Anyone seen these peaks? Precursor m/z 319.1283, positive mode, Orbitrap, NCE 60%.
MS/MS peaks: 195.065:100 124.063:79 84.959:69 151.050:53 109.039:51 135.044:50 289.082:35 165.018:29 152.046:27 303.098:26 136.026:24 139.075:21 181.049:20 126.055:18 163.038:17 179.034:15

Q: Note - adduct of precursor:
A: [M+H]+
Q: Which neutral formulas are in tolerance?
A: C19H23ClS (+0.4 ppm), C16H18N2O5 (-1.7 ppm), C16H24ClFOS (-3.2 ppm), C15H21F2O3P (+4.4 ppm); 26 CHNOPSFCl formulas within 5 ppm
Q: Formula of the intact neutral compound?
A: C16H18N2O5
Q: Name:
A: 3,4,5-trimethoxy-N-(6-methoxypyridin-3-yl)benzamide
Q: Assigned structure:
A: COc1ccc(NC(=O)c2cc(OC)c(OC)c(OC)c2)cn1
